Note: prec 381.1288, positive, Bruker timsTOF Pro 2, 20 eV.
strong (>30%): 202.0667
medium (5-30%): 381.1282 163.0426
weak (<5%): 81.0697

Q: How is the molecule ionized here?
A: [M+H]+
Q: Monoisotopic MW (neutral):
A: 380.1206
Q: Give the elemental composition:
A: C18H21FN2O4S
Q: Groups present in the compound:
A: sulfonamide; benzene ring; pyridine; aryl fluoride
Q: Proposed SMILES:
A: O=S(=O)(CCC1CCCO1)NCc1ccc(Oc2cccc(F)c2)nc1
